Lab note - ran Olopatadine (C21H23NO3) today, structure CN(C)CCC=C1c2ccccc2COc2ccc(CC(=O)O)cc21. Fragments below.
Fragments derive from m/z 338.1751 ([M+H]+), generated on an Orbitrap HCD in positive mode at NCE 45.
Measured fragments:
58.065 53
70.065 9
84.081 52
91.054 14
115.054 13
117.070 28
123.044 12
129.070 12
137.060 17
141.070 23
165.055 100
179.086 9
219.081 7
219.117 11
221.097 14
229.102 17
232.089 18
234.104 8
247.112 75
338.175 10
